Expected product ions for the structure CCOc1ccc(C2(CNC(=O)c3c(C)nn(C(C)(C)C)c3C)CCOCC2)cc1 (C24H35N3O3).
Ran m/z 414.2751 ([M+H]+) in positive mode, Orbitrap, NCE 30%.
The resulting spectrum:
<ms2>
  <peak mz="97.076" intensity="0.04" ann="C5H9N2+"/>
  <peak mz="98.096" intensity="0.16" ann="C6H12N+"/>
  <peak mz="123.055" intensity="1.00" ann="C6H7N2O+"/>
  <peak mz="179.118" intensity="0.45" ann="C10H15N2O+"/>
  <peak mz="358.211" intensity="0.06" ann="C20H28N3O3+"/>
</ms2>
